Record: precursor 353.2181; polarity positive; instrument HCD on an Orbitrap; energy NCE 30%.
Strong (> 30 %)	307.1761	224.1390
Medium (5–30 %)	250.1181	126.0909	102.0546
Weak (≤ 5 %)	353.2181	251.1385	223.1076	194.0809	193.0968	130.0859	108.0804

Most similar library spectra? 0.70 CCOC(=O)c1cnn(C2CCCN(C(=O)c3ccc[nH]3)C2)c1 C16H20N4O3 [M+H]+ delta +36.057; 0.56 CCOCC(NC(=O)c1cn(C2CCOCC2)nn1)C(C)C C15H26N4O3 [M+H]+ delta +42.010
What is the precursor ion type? [M+H]+
What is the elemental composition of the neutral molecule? C17H28N4O4
Fragment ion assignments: 307.1761 C15H23N4O3+, 250.1181 C12H16N3O3+, 224.1390 C11H18N3O2+
Canonical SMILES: CCOCCCNC(=O)N1CC(c2nc(C)no2)C2(CCOCC2)C1
